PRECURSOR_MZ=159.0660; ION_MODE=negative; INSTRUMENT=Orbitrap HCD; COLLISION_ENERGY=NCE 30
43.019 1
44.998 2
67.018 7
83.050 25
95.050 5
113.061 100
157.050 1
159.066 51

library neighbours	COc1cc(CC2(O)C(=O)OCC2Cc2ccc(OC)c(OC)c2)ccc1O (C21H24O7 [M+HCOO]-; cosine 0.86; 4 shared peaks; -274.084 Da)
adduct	[M-H]-
formula	C7H12O4
precursor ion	C7H11O4-
neutral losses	CH2O2 (formic acid (or H2O + CO)) to 113.061
smiles	OC(=O)C(O)C1CCOCC1
